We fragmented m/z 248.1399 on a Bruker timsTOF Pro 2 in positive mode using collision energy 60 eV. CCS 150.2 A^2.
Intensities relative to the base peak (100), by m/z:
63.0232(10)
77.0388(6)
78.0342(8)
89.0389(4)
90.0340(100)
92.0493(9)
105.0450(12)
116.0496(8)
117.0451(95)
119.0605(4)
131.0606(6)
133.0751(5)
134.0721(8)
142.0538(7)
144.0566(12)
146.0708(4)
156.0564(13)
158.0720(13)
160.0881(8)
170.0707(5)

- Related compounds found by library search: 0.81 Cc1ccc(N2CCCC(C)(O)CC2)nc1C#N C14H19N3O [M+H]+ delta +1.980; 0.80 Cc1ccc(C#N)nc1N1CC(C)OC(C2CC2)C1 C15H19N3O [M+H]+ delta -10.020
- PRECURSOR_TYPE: [M+H]+
- Which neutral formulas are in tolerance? C13H17N3O2 (+2.2 ppm), C10H18FN3O3 (-2.4 ppm), C11H22NO3P (-4.5 ppm); 6 CHNOPSFCl formulas within 10 ppm
- What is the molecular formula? C13H17N3O2
- How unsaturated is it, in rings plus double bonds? 7
- Can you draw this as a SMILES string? COCC1CN(c2nc(C#N)ccc2C)CCO1
